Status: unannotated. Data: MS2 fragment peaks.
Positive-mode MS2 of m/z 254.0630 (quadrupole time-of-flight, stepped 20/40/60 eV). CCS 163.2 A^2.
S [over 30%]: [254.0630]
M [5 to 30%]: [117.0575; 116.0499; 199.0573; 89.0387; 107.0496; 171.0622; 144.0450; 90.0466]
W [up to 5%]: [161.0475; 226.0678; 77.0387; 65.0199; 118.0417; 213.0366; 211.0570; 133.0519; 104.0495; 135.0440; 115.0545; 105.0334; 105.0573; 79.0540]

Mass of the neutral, [M+H]+ basis: 254.0630 - 1.0073 = 253.0557 Da
The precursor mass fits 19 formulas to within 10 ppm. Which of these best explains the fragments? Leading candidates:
C15H11NOS -1.6 ppm, 80%
C12H9F2NO3 +2.7 ppm, 98%
C12H12FNO2S -6.1 ppm, 71%
C6H10F2N5O2P +6.7 ppm, 78%
C15H8FNO2 +7.2 ppm, 74%
Annotation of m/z 161.0475 as C9H7NO2+ requires C12H9F2NO3; C15H11NOS cannot supply it.
C12H9F2NO3 accounts for the largest share of fragment intensity and is selected (+2.7 ppm, RDBE 8).
Annotated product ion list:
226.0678 C11H10F2NO2+, loss of carbon monoxide (CO)
161.0475 C9H7NO2+, loss of C3H3F2O
117.0575 C8H7N+, loss of C4H3F2O3
116.0499 C8H6N+, loss of C4H4F2O3
107.0496 C7H7O+, loss of C5H3F2NO2
90.0466 C7H6+, loss of C5H4F2NO3
89.0387 C7H5+, loss of C5H5F2NO3
77.0387 C6H5+, loss of C6H5F2NO3; phenyl
Suggested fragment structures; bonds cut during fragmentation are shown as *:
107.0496 *C(=O)c1ccc(*)cc1
77.0387 *c1ccc(*)cc1
Conclusion: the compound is O=C(OCC(F)F)c1ccc(-c2cnco2)cc1, formula C12H9F2NO3.
